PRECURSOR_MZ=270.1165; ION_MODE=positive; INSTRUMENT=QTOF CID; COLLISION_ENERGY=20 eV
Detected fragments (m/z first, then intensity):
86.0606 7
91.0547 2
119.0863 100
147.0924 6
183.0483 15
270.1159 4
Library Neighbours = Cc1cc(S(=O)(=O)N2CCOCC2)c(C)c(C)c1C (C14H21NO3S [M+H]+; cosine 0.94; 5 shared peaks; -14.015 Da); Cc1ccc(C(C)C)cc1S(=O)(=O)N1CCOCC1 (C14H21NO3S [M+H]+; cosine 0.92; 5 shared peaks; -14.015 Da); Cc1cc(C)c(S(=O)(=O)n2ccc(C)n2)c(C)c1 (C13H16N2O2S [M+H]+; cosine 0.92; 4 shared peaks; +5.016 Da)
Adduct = [M+H]+
Candidate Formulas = C13H19NO3S (+2.4 ppm), C9H18F2N3O2P (-4.6 ppm), C7H20N5O2PS (+6.3 ppm), C11H16FN5S (-6.8 ppm); 15 CHNOPSFCl formulas within 10 ppm
Formula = C13H19NO3S
Smiles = Cc1cc(C)c(S(=O)(=O)N2CCOCC2)c(C)c1
Name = 4-(2,4,6-trimethylbenzenesulfonyl)morpholine
